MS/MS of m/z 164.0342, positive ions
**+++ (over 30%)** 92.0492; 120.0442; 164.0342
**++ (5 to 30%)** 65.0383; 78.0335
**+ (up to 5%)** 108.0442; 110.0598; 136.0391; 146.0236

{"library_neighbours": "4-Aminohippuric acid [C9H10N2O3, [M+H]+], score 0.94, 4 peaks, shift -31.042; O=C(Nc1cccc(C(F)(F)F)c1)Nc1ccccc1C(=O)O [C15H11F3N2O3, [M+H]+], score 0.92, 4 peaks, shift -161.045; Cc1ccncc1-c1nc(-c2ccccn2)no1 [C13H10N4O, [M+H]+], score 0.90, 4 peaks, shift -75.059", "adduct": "[M+H]+", "candidate_formulas": "C8H5NO3 (-0.1 ppm), C6H7F2NS (+1.2 ppm)", "formula": "C8H5NO3", "smiles": "O=C(O)c1cc2cnccc2o1", "instrument": "Orbitrap ID-X", "collision_energy": "NCE 45"}
